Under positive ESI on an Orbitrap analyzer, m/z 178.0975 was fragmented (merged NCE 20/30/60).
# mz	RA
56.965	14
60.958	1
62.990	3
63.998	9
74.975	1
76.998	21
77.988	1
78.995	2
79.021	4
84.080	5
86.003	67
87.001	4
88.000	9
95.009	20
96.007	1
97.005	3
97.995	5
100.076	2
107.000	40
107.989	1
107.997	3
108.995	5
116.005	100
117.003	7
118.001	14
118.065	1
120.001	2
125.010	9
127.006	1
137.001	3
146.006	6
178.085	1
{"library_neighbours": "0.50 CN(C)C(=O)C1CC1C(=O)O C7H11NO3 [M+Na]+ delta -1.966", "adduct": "[M+H-H2O]+", "formula": "C9H13N3O2", "fragments": "84.080 C5H10N+", "groups": "carboxylic acid, tertiary amine, pyrrolidine, pyrazole", "smiles": "OC(=O)c1cc(C2CCCN2C)[nH]n1"}
